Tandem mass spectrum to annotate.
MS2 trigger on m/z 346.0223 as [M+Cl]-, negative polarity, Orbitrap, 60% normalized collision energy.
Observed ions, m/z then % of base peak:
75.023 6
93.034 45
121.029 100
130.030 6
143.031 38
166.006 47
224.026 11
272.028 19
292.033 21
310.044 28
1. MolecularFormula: C15H12ClF2NO2
2. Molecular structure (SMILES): C(=O)(Nc1cc(Cl)ccc1C)c1ccc(OC(F)F)cc1
